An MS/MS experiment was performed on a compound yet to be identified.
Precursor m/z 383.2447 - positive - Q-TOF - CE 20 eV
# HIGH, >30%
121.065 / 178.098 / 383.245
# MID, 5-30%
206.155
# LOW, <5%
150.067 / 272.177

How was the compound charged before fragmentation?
[M+H]+
Neutral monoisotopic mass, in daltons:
382.2369
Formula, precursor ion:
C22H31N4O2+
Major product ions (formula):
206.155 C13H20NO+, 178.098 C9H12N3O+, 121.065 C8H9O+
Empirical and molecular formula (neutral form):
C22H30N4O2
Equivalents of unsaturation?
10
Candidate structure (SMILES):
COc1ccc(CN(C(=O)Nc2cc(C3CCC3)nn2C)C(C)C2CC2)cc1
Can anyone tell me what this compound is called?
3-(3-cyclobutyl-1-methyl-1H-pyrazol-5-yl)-1-(1-cyclopropylethyl)-1-[(4-methoxyphenyl)methyl]urea
